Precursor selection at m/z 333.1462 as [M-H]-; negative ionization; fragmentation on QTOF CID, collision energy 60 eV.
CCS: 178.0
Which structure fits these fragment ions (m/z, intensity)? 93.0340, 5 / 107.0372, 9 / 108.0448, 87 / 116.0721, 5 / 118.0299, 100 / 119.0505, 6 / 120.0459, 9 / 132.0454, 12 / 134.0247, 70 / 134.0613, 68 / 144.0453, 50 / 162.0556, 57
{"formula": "C17H22N2O5", "smiles": "CC(C)C(NC(=O)CCN1C(=O)C(C)Oc2ccccc21)C(=O)O"}
